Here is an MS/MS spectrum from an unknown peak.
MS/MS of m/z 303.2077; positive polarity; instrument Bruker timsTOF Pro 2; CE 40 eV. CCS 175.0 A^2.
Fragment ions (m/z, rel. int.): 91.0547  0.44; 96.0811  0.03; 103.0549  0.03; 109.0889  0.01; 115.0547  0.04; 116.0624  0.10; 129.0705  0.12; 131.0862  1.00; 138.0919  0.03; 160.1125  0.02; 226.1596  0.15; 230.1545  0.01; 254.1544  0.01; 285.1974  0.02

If [M+H]+ is correct, the neutral compound is 303.2077 - 1.0073 = 302.2004 Da.
With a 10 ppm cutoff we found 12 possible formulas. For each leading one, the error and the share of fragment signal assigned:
C18H26N2O2 +3.3 ppm, 99%
C11H23FN8O +8.4 ppm, 38%
C13H24F2N6 -8.7 ppm, 36%
Fragments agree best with C18H26N2O2, which has 7 rings plus double bonds and a +3.3 ppm error.
Fragment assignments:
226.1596 C16H20N+, loss of C2H7NO2
131.0862 C10H11+, loss of C8H16N2O2
129.0705 C10H9+, loss of C8H18N2O2
116.0624 C9H8+, loss of C9H19N2O2
115.0547 C9H7+, loss of C9H20N2O2
91.0547 C7H7+, loss of C11H20N2O2; benzyl/tropylium
Fragment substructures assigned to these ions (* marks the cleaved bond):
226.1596 *CC1(*)CCCN(CCC=Cc2ccccc2)C1
131.0862 *CCC=Cc1ccccc1
129.0705 *CCC=Cc1ccccc1
116.0624 *CC=Cc1ccccc1
Structure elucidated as O=C(CC1(O)CCCN(CCC=Cc2ccccc2)C1)NC; its formula is C18H26N2O2.
